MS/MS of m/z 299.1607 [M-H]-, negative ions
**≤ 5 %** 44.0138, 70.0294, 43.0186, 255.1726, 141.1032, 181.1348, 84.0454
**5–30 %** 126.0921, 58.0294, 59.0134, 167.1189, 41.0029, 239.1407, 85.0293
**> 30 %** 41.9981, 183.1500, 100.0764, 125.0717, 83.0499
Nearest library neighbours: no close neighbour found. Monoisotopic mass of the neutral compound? 300.1685. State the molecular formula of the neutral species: C14H24N2O5. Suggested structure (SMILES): CCOC(=O)N1CCC(NC(=O)CC(C)CC(=O)O)CC1. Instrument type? Orbitrap ID-X. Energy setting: 60% (normalized).
